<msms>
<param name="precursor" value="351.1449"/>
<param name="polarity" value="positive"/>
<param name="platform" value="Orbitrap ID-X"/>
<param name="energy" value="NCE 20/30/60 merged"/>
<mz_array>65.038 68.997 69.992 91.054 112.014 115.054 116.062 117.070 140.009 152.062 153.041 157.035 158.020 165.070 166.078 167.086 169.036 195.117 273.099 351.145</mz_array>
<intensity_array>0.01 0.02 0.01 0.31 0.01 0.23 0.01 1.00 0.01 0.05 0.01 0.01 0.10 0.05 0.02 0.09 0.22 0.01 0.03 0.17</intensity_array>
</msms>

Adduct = [M+H]+
Neutral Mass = 350.1379
Precursor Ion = C19H19N4O3+
Fragments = 273.099 C13H13N4O3+, 169.036 C5H5N4O3+, 167.086 C13H11+, 165.070 C13H9+, 117.070 C9H9+, 115.054 C9H7+, 91.054 C7H7+
Neutral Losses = C6H6 (benzene) to 273.099
Diagnostic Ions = 91.054 = benzyl/tropylium
Formula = C19H18N4O3
Rdbe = 13
Groups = amide; benzene ring
Smiles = c1(C(=O)NCCC(c2ccccc2)c2ccccc2)n[nH]c(=O)[nH]c1=O
